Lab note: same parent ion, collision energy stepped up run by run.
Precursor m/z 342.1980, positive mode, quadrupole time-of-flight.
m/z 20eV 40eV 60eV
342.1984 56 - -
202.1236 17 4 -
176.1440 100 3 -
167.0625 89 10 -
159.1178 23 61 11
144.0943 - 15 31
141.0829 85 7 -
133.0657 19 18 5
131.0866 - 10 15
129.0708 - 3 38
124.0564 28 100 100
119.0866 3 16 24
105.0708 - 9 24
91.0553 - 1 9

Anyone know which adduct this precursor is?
[M+H]+
Main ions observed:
202.1236 C13H16NO+; 167.0625 C8H8FN2O+; 141.0829 C7H10FN2+; 124.0564 C7H7FN+
State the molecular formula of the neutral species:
C20H24FN3O
Can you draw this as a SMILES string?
n1cccc(F)c1C(C)NC(=O)N1CCCC1c1c(C)cccc1C
